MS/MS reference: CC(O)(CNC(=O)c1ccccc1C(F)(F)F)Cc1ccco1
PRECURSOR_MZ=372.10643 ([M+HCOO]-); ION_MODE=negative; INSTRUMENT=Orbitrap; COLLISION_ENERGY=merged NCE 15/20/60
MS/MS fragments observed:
above 30% of base peak	44.99765 244.05794 326.09989
5-30%	70.02923 98.02413 145.02630
below 5%	41.99801 81.03394 132.04474
